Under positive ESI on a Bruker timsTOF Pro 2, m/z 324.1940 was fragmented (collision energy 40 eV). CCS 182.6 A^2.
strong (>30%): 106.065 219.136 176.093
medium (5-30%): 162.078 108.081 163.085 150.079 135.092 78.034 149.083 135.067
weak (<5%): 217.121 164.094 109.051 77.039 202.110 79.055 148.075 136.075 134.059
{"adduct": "[M+H]+", "neutral_mass": "323.1858", "precursor_ion": "C17H22N7+", "fragments": "219.136 C10H15N6+; 176.093 C8H10N5+; 163.085 C7H9N5+; 162.078 C7H8N5+; 150.079 C6H8N5+; 135.092 C8H11N2+; 108.081 C7H10N+; 106.065 C7H8N+", "formula": "C17H21N7", "rdbe": "11", "groups": "tertiary amine, pyridine, piperazine, pyrimidine", "smiles": "Cc1cc(N2CCN(C(C)c3cccnc3)CC2)n2ncnc2n1"}
